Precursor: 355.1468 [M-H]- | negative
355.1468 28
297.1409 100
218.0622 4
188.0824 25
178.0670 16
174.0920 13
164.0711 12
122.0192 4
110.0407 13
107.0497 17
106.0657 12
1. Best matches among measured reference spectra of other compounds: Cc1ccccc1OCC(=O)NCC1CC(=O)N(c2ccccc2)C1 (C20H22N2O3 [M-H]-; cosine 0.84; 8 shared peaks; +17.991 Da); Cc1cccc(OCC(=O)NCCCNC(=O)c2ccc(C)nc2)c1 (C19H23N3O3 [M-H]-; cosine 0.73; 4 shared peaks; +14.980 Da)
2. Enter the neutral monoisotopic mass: 356.1536
3. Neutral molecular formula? C20H21FN2O3
4. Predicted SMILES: c1cc(OCC(=O)NCC2CC(=O)N(c3ccc(F)cc3)C2)ccc1C
5. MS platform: Orbitrap ID-X
6. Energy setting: NCE 30%
